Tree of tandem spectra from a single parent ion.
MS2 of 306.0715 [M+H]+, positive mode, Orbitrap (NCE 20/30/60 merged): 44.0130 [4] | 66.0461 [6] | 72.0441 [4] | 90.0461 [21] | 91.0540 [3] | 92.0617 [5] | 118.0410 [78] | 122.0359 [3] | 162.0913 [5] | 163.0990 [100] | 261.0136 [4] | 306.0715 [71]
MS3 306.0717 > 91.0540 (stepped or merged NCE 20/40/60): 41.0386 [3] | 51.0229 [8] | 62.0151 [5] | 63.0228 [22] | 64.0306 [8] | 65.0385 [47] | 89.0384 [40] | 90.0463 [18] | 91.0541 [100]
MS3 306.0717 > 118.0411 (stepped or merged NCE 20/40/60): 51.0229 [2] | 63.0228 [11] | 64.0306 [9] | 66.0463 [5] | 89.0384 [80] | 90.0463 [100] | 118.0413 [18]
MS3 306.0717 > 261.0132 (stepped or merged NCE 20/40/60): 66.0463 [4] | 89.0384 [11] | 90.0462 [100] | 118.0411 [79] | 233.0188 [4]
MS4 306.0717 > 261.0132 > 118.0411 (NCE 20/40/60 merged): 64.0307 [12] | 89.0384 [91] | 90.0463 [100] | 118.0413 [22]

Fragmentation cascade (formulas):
C16H17ClNOS+ -(C9H10ClNOS)-> C7H7+
C16H17ClNOS+ -(C2H7N)-> C14H10ClOS+ -(C6H4ClS)-> C8H6O+
1. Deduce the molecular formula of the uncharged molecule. C16H16ClNOS
2. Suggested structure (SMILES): CCNC(=O)c1ccc(CSc2ccc(Cl)cc2)cc1
